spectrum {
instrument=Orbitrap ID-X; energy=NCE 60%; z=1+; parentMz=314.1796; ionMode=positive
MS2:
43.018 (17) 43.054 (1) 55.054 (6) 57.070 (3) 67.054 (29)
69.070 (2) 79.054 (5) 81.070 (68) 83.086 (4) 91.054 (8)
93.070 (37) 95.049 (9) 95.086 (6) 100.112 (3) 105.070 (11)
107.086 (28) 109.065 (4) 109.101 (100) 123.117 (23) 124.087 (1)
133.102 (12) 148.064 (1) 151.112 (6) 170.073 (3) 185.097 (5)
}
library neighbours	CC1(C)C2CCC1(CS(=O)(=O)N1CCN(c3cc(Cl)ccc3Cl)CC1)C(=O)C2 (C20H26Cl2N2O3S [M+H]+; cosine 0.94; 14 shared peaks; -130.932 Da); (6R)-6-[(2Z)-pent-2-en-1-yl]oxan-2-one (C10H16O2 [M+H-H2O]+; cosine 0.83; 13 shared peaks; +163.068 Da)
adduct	[M+H]+
formula	C16H27NO3S
rdbe	4
smiles	CC1(C)C2CCC1(CS(=O)(=O)NC1CCCCC1)C(=O)C2
name	N-cyclohexyl(7,7-dimethyl-2-oxobicyclo[2.2.1]hept-1-yl)methanesulfonamide
